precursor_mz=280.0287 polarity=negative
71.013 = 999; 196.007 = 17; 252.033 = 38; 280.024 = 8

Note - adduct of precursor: [M-H]-
Possible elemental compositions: C12H11NO5S (+0.7 ppm), C7H6F3N5O4 (-4.3 ppm), C9H9F2NO7 (+4.5 ppm); 20 CHNOPSFCl formulas within 5 ppm
Formula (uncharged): C12H11NO5S
What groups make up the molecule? carboxylic acid; sulfonamide; benzene ring; furan
Inferred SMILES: O=C(O)C1CCN1S(=O)(=O)c1cc2ccccc2o1
Instrument: Orbitrap ID-X
Collision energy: NCE 20
